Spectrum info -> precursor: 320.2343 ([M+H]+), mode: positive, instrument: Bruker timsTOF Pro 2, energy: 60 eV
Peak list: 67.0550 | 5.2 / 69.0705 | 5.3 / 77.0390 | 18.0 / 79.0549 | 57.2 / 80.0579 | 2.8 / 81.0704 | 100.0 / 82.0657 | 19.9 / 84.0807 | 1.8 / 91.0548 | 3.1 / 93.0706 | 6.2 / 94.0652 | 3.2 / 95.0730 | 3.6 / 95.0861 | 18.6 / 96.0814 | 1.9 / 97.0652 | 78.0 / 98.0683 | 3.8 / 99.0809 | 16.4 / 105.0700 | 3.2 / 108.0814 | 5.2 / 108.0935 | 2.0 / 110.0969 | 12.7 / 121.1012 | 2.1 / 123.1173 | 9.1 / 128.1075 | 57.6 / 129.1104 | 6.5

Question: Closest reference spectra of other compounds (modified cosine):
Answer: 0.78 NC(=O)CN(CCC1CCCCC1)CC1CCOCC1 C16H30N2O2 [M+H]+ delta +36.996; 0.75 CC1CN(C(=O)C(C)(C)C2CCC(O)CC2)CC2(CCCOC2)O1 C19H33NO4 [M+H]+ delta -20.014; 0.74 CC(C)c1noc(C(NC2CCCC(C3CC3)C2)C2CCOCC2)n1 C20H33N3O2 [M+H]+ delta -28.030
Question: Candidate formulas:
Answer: C15H30FN3O3 (-0.3 ppm), C18H29N3O2 (+3.3 ppm), C15H33N3O2S (-7.3 ppm); 10 CHNOPSFCl formulas within 10 ppm
Question: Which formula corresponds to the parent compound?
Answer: C18H29N3O2
Question: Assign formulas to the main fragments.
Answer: 128.1075 C7H14NO+; 97.0652 C6H9O+; 82.0657 C5H8N+; 81.0704 C6H9+; 79.0549 C6H7+
Question: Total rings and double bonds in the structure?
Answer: 6
Question: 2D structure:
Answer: N(CC1C(C)=CCCC1C)C(c1nc(C)no1)C1CCOCC1
